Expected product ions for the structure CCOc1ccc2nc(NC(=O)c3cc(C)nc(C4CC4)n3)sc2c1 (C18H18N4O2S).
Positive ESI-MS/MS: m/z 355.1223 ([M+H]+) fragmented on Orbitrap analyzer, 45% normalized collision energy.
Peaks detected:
intense: 133.0757 [C8H9N2+]; 135.0914 [C8H11N2+]
moderate: 355.1224 [C18H19N4O2S+]; 68.0492; 221.0382 [C10H9N2O2S+]
faint: 92.0492; 327.1278 [C17H19N4OS+]; 337.1127 [C18H17N4OS+]; 151.0864; 66.0337
